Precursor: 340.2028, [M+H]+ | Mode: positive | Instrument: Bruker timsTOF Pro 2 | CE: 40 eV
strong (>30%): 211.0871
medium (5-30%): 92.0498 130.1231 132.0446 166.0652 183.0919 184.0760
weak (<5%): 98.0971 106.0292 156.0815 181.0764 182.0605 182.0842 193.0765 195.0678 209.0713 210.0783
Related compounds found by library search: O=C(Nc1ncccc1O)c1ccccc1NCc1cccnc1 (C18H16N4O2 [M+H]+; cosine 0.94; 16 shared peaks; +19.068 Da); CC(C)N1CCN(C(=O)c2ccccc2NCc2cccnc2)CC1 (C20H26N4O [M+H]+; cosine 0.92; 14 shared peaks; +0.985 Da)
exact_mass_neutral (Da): 339.1947
Which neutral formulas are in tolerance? C13H25N9S (+0.5 ppm), C20H25N3O2 (+2.5 ppm), C10H26FN9OS (-2.9 ppm), C12H29N5O4S (+4.4 ppm), C15H23F2N7 (-8.2 ppm); 29 CHNOPSFCl formulas within 10 ppm
Formula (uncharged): C20H25N3O2
Calculated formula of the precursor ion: C20H26N3O2+
Note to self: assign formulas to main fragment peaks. 211.0871 C13H11N2O+, 183.0919 C12H11N2+, 132.0446 C8H6NO+
Substance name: 2-[3-(methoxymethyl)piperidine-1-carbonyl]-N-[(pyridin-3-yl)methyl]aniline
Deduced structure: O=C(c1ccccc1NCc1cccnc1)N1CCCC(COC)C1
